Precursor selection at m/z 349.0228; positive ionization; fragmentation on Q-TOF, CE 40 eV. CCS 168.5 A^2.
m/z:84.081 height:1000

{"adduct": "[M+H]+", "formula": "C12H17BrN2O3S", "fragments": "84.081 C5H10N+", "smiles": "COc1ccc(Br)c(S(=O)(=O)NC2CCCNC2)c1", "name": "2-bromo-5-methoxy-N-(piperidin-3-yl)benzene-1-sulfonamide"}
